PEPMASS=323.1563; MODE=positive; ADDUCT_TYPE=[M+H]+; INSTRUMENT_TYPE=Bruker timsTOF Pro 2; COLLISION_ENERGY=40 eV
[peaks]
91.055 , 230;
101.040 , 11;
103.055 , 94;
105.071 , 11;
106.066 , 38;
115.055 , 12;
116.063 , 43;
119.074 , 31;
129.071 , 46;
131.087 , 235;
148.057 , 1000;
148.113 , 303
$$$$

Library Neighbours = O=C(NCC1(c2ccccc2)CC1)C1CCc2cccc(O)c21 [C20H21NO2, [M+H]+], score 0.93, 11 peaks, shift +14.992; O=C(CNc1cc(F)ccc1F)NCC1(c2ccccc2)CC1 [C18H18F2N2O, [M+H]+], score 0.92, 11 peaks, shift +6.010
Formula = C20H19FN2O
Fragments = 148.057 C9H7FN+
Smiles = O=C(Cc1c[nH]c2ccc(F)cc12)NCC1(c2ccccc2)CC1
